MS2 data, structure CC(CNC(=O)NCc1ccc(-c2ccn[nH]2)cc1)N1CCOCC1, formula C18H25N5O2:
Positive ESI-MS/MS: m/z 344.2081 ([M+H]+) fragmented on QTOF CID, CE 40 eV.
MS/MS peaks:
| m/z | rel. int. | ion |
|---|---|---|
| 128.062 | 3 |  |
| 128.107 | 14 | C7H14NO+ |
| 157.076 | 100 | C10H9N2+ |
| 171.113 | 13 | C8H15N2O2+ |
Ion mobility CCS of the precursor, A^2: 183.6
